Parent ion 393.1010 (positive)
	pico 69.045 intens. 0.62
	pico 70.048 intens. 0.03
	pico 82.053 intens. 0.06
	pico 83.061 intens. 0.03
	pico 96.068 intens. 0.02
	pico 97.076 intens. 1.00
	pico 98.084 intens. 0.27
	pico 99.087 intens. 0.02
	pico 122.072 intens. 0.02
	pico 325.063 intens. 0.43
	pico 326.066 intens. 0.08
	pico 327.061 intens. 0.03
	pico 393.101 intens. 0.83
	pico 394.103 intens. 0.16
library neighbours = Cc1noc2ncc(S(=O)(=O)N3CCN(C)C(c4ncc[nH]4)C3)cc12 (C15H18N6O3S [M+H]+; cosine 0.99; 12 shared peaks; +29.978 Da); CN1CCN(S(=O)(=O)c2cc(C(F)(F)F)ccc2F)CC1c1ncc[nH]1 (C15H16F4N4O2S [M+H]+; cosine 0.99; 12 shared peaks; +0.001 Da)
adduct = [M+H]+
formula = C15H16F4N4O2S
precursor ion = C15H17F4N4O2S+
smiles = CN1CCN(S(=O)(=O)c2ccc(F)c(C(F)(F)F)c2)CC1c1ncc[nH]1
instrument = Bruker timsTOF Pro 2
collision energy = 20/40/60 eV combined
ccs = 182.1
